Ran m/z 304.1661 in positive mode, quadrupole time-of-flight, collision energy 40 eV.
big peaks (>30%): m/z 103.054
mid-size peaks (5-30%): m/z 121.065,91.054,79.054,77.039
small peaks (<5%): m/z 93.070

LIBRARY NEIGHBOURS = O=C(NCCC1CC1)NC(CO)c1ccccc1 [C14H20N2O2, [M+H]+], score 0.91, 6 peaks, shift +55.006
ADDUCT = [M+H]+
FORMULA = C16H21N3O3
FRAGMENTS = 121.065 C8H9O+, 103.054 C8H7+, 93.070 C7H9+, 91.054 C7H7+, 79.054 C6H7+, 77.039 C6H5+
DIAGNOSTIC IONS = 91.054 = benzyl/tropylium, 77.039 = phenyl
SMILES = OCC(NCc1noc(C2CCOCC2)n1)c1ccccc1
